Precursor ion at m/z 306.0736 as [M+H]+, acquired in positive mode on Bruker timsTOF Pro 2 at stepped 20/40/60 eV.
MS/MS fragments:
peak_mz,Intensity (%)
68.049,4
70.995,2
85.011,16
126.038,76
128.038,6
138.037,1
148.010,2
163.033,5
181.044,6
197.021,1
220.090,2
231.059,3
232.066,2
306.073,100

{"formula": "C14H15N3OS2", "name": "3-[(2,4-dimethyl-1,3-thiazol-5-yl)methyl]-6-ethyl-3H,4H-thieno[2,3-d]pyrimidin-4-one", "smiles": "c1(C)nc(C)sc1Cn1cnc2sc(CC)cc2c1=O"}
